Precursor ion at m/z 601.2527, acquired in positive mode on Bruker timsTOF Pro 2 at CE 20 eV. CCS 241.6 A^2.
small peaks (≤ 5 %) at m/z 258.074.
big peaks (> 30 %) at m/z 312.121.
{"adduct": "[2M+Na]+", "formula": "C16H19NO4", "fragments": "312.121 C16H19NNaO4+", "groups": "ester, lactam, alcohol, benzene ring", "smiles": "c1cccc2c1C(=O)N(CC(C)(O)C(=O)OCC1CC1)C2"}
